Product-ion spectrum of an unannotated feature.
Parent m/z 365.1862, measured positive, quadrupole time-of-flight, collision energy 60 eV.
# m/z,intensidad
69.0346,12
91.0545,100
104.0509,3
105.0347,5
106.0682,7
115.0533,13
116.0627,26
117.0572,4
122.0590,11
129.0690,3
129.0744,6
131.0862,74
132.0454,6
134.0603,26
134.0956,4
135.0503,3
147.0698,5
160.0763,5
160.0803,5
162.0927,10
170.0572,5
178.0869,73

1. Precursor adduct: [M+H]+
2. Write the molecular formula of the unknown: C22H24N2O3
3. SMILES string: O=C(COc1cccc(N2CCCC2=O)c1)NC1CCCc2ccccc21
